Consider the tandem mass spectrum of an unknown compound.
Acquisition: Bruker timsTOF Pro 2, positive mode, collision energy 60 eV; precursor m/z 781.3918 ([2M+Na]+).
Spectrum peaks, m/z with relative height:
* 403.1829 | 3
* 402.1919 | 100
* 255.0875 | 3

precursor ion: C42H50N10NaO4+
formula: C21H25N5O2
rdbe: 12
groups: amide, secondary amine, benzene ring, piperazine, pyrazole
smiles: CCc1ccc(C2CNCCN2C(=O)c2nc(-c3cnn(C)c3)oc2C)cc1
